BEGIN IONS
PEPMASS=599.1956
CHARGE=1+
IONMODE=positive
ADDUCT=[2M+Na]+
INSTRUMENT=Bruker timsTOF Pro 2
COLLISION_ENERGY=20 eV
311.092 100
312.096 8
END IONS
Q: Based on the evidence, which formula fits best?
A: C16H17ClN2O
Q: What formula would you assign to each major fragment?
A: 311.092 C16H17ClN2NaO+
